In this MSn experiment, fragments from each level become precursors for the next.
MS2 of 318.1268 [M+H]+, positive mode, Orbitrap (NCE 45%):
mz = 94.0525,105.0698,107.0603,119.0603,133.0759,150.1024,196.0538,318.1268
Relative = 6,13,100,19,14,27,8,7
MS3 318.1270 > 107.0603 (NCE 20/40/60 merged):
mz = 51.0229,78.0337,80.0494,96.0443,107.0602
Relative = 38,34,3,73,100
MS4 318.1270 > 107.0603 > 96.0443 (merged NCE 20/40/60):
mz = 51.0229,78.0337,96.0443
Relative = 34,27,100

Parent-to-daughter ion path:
C16H20N3O2S+ -(C10H13NO2S)-> C6H7N2+
1. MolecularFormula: C16H19N3O2S
2. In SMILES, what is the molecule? O=S(=O)(CCc1ccccc1)NC1CN(c2ccccn2)C1
